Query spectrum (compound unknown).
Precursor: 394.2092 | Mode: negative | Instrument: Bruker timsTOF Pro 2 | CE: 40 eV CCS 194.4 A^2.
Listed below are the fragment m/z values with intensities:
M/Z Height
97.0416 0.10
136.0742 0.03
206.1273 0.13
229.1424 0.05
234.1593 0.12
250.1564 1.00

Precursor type [M+HCOO]-; M(neutral) = 394.2092 - 44.9982 = 349.2110 Da.
Elemental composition C17H27N5O3 (-1.1 ppm, RDBE 7), picked from 18 formulas within 10 ppm.
Annotated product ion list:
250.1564 C13H20N3O2-, loss of C5H8N2O3
234.1593 C13H20N3O-, loss of C5H8N2O4
97.0416 C4H5N2O-, loss of C14H23N3O4
The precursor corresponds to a C17H27N5O3 species with structure C1CNC(=O)C1N1CCC(NC(=O)Cc2nonc2C)CC(C)(C)C1.
